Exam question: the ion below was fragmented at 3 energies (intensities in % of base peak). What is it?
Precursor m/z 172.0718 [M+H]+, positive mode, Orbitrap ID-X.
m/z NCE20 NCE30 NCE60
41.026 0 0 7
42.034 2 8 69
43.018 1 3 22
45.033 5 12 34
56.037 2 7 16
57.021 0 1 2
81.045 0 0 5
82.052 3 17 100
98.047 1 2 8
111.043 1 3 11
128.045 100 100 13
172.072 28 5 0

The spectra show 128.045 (C4H6N3O2+) as the strongest signal at low energy, with 82.052 (C4H6N2+) taking its place at high energy.
Which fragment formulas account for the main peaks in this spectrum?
128.045 C4H6N3O2+, 111.043 C4H5N3O+, 82.052 C4H6N2+, 45.033 C2H5O+, 43.018 C2H3O+
What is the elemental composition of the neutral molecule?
C6H9N3O3
SMILES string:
Cc1ncc([N+](=O)[O-])n1CCO
Give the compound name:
metronidazole
